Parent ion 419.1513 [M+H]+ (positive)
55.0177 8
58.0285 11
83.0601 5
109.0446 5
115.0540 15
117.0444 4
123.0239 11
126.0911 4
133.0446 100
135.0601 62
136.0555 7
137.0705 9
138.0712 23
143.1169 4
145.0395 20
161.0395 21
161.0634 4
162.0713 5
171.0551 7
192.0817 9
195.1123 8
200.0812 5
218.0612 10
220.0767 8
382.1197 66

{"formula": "C23H19FN4O3", "fragments": "382.1197 C23H16N3O3+; 161.0395 C10H6FO+; 138.0712 C8H9FN+; 135.0601 C9H8F+; 133.0446 C9H6F+", "smiles": "C#CCNC(=O)c1cccc(-c2noc(C3CC(=O)N(C)C3c3ccc(F)cc3)n2)c1", "instrument": "Orbitrap ID-X", "collision_energy": "merged NCE 20/30/60"}
